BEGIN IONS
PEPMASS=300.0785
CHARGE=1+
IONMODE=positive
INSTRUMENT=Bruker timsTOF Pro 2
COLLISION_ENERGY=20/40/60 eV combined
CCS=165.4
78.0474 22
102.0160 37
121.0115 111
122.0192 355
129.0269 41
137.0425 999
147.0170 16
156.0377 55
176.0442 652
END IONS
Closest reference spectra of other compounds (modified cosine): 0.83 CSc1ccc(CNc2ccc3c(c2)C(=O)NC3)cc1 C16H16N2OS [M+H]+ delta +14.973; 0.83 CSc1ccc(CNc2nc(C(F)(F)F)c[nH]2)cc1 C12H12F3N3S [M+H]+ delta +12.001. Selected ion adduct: [M+H]+. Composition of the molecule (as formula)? C13H12F3N3S. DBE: 8. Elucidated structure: CSc1ccc(CNc2nccc(C(F)(F)F)n2)cc1. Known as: N-{[4-(methylsulfanyl)phenyl]methyl}-4-(trifluoromethyl)pyrimidin-2-amine.
